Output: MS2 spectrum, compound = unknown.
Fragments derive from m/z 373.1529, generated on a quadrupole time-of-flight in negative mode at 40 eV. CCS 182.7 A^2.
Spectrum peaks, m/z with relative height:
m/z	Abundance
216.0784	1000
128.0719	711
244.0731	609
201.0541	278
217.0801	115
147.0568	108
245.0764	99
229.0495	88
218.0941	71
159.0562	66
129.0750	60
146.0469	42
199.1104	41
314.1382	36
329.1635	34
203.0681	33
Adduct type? [M-H]-. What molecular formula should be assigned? C18H22N4O5. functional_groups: carboxylic acid, amide, benzene ring, piperidine, imidazole. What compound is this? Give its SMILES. [nH]1c(=O)n(C)c2cc(C(=O)N(C)CC(=O)N3CCC(C(=O)O)CC3)ccc12.
